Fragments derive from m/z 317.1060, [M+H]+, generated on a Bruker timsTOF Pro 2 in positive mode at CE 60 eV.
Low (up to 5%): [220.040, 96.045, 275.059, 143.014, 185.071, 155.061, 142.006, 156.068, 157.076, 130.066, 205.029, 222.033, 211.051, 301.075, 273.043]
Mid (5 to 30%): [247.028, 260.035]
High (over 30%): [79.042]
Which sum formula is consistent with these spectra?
C17H17ClN2O2
Structure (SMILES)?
CC(C(=O)Nc1ccc(Oc2ccncc2)c(Cl)c1)C1CC1
